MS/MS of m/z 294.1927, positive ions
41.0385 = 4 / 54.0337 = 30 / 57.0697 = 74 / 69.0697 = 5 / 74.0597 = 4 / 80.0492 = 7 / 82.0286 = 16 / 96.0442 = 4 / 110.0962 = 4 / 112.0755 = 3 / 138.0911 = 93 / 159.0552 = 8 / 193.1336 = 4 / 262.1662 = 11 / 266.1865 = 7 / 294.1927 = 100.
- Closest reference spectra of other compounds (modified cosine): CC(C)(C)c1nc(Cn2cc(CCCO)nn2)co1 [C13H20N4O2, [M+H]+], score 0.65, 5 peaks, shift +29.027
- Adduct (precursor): [M+H]+
- Give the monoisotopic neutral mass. 293.1852
- Predicted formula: C14H23N5O2
- Which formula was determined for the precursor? C14H24N5O2+
- Major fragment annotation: 138.0911 C8H12NO+, 57.0697 C4H9+, 54.0337 C3H4N+
- Structure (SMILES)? COCC(N)Cc1cn(Cc2coc(C(C)(C)C)n2)nn1
- Instrument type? Orbitrap ID-X, MSn scans merged into one pseudo-MS2
- CE: merged NCE 15/20/30/40/60
